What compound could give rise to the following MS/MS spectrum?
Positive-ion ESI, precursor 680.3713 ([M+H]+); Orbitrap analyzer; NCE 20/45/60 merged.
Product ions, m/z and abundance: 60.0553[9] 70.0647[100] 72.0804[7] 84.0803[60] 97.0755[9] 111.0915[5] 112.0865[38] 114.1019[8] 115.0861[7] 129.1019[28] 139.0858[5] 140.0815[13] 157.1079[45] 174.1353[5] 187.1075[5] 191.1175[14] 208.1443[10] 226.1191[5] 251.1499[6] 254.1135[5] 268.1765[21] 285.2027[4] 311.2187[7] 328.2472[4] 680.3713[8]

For [M+H]+ the neutral molecule weighs 680.3713 - 1.0073 = 679.3640.
Of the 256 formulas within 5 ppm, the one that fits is C30H49N9O9 (-1.9 ppm, RDBE 11).
Main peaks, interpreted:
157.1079 C6H13N4O+, loss of C24H37N5O8
129.1019 C6H13N2O+, loss of C24H37N7O8
112.0865 C5H10N3+, loss of C25H40N6O9
84.0803 C5H10N+, loss of C25H40N8O9
70.0647 C4H8N+, loss of C26H42N8O9
Bond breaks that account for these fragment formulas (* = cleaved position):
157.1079 *C(=O)C(N)CCCN=C(N)N
84.0803 *C(*)CCCCN
70.0647 *CCCCN
Best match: Thymopentin (C30H49N9O9), SMILES CC(C)C(NC(=O)C(CC(=O)O)NC(=O)C(CCCCN)NC(=O)C(N)CCCN=C(N)N)C(=O)NC(Cc1ccc(O)cc1)C(=O)O
